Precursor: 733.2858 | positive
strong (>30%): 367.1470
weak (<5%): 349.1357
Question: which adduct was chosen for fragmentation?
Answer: [2M+H]+
Question: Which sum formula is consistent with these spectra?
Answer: C18H20F2N2O4
Question: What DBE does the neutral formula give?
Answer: 9
Question: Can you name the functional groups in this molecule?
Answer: carboxylic acid, amide, lactam, benzene ring, aryl fluoride
Question: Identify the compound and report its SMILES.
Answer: O=C(O)C1CCC(NC(=O)C2CC(=O)N(c3ccc(F)cc3F)C2)CC1
Question: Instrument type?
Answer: Bruker timsTOF Pro 2
Question: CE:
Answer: 20 eV
Question: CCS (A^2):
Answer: 270.2
